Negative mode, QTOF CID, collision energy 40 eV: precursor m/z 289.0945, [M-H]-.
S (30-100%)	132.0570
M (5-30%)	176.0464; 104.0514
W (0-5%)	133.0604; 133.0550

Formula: C13H14N4O4
Smiles: Cn1nnc2cc(C(=O)N3CCOCC3C(=O)O)ccc21
